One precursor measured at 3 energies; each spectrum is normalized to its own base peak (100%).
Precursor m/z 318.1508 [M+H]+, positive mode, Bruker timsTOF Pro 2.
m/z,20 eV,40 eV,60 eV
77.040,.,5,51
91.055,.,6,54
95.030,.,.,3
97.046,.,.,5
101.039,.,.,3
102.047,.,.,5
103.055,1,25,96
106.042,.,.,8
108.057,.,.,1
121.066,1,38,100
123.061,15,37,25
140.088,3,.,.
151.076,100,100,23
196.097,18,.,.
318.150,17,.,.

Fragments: 196.097 C10H14NO3+; 123.061 C8H8F+
Formula: C18H20FNO3
Smiles: COc1ccc(CC(=O)NC(C)c2cccc(F)c2)c(OC)c1
Name: 2-(2,4-dimethoxyphenyl)-N-[1-(3-fluorophenyl)ethyl]acetamide
